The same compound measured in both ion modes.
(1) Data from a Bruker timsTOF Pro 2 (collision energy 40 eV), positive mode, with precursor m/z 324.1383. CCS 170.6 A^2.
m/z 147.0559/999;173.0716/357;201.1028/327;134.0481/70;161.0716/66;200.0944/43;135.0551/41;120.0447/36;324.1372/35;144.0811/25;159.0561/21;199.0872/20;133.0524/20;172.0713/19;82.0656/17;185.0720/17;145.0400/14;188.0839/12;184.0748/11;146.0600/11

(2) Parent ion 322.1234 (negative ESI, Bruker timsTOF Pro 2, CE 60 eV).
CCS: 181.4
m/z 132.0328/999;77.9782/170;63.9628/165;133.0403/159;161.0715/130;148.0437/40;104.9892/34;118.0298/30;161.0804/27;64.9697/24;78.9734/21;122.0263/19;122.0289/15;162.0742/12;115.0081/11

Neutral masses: 323.1310 from 324.1383 as [M+H]+, 323.1307 from 322.1234 as [M-H]-.
FORMULA	C15H21N3O3S
FRAGMENTS	from the [M+H]+ precursor, 201.1028 C12H13N2O+, 173.0716 C10H9N2O+, 161.0716 C9H9N2O+, 147.0559 C8H7N2O+, 134.0481 C7H6N2O+
SMILES	c1ccc2nc(N3CCC(NS(=O)(=O)CCC)CC3)oc2c1
